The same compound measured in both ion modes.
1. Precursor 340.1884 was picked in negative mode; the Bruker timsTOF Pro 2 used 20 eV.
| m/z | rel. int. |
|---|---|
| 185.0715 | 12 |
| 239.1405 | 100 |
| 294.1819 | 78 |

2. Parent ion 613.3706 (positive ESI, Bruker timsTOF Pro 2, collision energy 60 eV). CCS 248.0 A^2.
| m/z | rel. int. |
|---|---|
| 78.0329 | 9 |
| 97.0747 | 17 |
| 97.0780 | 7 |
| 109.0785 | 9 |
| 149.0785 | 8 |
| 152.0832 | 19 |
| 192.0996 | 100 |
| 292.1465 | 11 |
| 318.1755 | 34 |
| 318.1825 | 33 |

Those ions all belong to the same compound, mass 295.1902 from 340.1884 as [M+HCOO]-, 295.1907 from 613.3706 as [2M+Na]+.
Top-ranked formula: C15H25N3O3. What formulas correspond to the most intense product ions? from the [M+HCOO]- precursor, 294.1819 C15H24N3O3-; 239.1405 C12H19N2O3-. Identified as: 3-(3-ethyl-5-methyl-1,2-oxazol-4-yl)-1-[3-(oxan-2-yl)propyl]urea. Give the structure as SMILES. CCc1noc(C)c1NC(=O)NCCCC1CCCCO1.
